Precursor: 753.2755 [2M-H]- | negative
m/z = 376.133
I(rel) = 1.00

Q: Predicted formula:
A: C18H23N3O4S
Q: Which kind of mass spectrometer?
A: Bruker timsTOF Pro 2
Q: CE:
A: 20 eV
Q: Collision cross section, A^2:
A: 258.4
